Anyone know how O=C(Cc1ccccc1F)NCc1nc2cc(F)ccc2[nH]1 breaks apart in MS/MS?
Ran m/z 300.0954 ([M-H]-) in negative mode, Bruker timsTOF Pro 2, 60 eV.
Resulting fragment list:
164.063,25; 148.044,100; 135.037,77; 115.031,16; 109.045,3
